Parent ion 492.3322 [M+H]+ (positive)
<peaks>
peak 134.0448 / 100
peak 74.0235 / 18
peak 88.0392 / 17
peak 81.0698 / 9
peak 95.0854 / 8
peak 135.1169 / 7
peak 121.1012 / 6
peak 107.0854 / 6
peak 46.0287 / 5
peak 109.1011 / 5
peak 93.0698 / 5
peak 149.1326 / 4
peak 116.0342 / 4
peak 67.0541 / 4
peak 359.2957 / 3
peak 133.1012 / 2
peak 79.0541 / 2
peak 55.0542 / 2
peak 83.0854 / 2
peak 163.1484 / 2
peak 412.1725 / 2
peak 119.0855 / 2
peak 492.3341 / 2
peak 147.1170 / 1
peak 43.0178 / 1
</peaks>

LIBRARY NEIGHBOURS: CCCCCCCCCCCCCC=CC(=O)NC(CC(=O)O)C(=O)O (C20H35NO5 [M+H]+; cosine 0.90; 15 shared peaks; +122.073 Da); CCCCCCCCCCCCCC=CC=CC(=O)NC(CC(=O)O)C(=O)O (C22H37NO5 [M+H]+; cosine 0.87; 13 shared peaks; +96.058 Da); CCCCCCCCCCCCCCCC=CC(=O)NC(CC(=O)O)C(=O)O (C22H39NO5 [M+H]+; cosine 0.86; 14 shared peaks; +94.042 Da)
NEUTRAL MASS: 491.3247
CANDIDATE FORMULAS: C28H45NO6 (+0.5 ppm), C22H46FN7S2 (+1.8 ppm), C22H46F4N3O2P (-3.0 ppm), C26H50FNO2S2 (-3.6 ppm), C24H47ClFN5S (+5.0 ppm); 29 CHNOPSFCl formulas within 5 ppm
FORMULA: C28H45NO6
PRECURSOR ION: C28H46NO6+
SMILES: CC(CCC(=O)O)C1CCC2C3CCC4CC(OC(=O)C(N)CC(=O)O)CCC4(C)C3CCC12C
NAME: alpha-2,3-sialyltransferase-IN-1
INSTRUMENT: Orbitrap ID-X
COLLISION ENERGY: NCE 15/20/60 merged
